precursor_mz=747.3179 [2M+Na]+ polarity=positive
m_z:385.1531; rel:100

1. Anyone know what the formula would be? C19H23FN2O4
2. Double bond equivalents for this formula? 9
3. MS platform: Bruker timsTOF Pro 2
4. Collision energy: 40 eV
5. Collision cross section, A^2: 271.4
